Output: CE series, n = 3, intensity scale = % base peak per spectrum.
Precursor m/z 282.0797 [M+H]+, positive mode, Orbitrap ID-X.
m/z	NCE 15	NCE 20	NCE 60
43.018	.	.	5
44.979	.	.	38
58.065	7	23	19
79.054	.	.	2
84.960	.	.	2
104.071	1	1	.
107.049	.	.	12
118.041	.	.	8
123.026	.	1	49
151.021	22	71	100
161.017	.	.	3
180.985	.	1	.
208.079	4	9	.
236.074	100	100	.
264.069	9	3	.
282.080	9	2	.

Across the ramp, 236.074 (C12H14NO2S+) is the base peak at the low end and 151.021 (C8H7OS+) at the high end.
Question: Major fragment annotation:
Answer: 236.074 C12H14NO2S+, 151.021 C8H7OS+, 123.026 C7H7S+, 107.049 C7H7O+, 58.065 C3H8N+, 44.979 CHS+
Question: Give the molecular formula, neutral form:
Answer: C13H15NO4S
Question: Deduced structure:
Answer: CC(C)(NC(=O)C1CSc2ccccc2O1)C(=O)O
